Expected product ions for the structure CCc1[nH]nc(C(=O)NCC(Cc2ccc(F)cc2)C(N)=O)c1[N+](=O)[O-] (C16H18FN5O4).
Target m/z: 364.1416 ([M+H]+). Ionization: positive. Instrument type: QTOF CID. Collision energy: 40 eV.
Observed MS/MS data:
MZ	rel. int.	assignment
109.045	4	C7H6F+
115.055	15
133.046	7	C9H6F+
135.061	100	C9H8F+
163.056	10	C10H8FO+
168.041	12
CCS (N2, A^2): 175.4
